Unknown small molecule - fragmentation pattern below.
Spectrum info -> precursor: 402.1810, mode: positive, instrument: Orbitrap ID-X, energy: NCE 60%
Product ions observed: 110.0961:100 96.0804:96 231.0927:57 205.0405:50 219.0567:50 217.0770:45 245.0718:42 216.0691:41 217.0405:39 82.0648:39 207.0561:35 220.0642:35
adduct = [M+H]+
formula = C21H24FN3O4
groups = carboxylic acid, methoxy, secondary amine, aniline nitrogen, benzene ring, pyridine, piperidine
smiles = c12cc(F)c(N3CC4CCCNC4C3)c(OC)c1n(C1CC1)cc(C(=O)O)c2=O
name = Moxifloxacin
